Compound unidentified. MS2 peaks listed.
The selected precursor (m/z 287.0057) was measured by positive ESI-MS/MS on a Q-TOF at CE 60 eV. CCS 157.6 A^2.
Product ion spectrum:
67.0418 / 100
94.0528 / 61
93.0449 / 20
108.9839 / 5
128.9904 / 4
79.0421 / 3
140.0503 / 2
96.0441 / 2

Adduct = [M+H]+
Formula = C11H8ClFN2O2S
Smiles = O=S(=O)(Nc1ccncc1)c1c(F)cccc1Cl
Name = 2-chloro-6-fluoro-N-(pyridin-4-yl)benzene-1-sulfonamide
